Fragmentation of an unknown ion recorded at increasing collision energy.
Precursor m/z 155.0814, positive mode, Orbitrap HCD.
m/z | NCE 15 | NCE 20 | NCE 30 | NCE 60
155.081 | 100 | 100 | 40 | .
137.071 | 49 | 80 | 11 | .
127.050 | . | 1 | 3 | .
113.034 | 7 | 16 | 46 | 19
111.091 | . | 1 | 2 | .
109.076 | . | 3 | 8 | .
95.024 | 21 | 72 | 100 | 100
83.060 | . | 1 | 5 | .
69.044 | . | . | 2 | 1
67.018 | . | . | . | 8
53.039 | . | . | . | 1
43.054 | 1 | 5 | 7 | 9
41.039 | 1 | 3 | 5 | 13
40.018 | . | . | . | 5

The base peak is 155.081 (C7H11N2O2+) when the collision energy is low and 95.024 (C4H3N2O+) when it is high.
- Selected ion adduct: [M+H]+
- Chemical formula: C7H10N2O2
- SMILES: CC(C)n1ccc(C(=O)O)n1
